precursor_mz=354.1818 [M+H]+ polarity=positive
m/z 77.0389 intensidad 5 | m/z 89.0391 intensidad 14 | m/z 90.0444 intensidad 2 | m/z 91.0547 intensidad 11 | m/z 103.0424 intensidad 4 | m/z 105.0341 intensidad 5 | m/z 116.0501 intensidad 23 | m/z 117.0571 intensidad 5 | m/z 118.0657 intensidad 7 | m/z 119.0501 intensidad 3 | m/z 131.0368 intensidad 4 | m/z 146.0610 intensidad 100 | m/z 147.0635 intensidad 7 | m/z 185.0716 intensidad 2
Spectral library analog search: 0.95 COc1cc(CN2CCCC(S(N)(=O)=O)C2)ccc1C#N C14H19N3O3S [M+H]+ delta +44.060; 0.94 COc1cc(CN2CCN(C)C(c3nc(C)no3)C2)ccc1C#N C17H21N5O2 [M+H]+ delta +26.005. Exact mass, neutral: 353.1739. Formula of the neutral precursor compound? C20H23N3O3. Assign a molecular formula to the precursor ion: C20H24N3O3+. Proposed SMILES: COc1cc(CN2CC(OC)CC2COc2cccnc2)ccc1C#N. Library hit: 2-methoxy-4-{[(2S,4R)-4-methoxy-2-[(pyridin-3-yloxy)methyl]pyrrolidin-1-yl]methyl}benzonitrile. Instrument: Bruker timsTOF Pro 2. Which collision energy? 60 eV. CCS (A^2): 180.1.
